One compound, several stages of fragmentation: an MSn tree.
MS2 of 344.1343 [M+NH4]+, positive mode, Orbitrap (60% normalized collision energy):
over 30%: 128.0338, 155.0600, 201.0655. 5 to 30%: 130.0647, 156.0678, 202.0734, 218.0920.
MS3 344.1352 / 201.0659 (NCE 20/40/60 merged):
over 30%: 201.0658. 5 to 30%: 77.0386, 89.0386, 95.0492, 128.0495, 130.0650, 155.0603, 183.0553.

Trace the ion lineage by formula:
C16H18N5O4+, minus C5H9N3O2 gives C11H9N2O2+
Question: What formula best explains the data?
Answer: C16H14N4O4
Question: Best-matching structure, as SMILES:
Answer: Cc1ocnc1C(=O)NCc1cccc(-n2ccc(C(=O)O)n2)c1
